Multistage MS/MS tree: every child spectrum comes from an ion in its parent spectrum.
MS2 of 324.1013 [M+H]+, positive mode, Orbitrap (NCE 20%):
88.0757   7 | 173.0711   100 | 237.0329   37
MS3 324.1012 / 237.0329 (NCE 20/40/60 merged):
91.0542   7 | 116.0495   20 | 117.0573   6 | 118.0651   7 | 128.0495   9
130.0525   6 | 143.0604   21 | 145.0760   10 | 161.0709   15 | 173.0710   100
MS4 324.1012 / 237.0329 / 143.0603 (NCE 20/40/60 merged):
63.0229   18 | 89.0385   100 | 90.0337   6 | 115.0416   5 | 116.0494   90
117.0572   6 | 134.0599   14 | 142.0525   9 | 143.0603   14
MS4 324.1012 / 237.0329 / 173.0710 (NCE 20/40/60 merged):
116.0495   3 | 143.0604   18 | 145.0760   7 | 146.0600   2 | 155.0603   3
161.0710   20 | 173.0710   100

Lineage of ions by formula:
C14H18N3O4S+, minus C4H9NO gives C10H9N2O3S+, minus CH2O3S gives C9H7N2+
C14H18N3O4S+, minus C4H9NO gives C10H9N2O3S+, minus O2S gives C10H9N2O+
- Anyone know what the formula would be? C14H17N3O4S
- Suggested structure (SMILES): COc1ccc2cccc(NS(=O)(=O)N3CCOCC3)c2n1
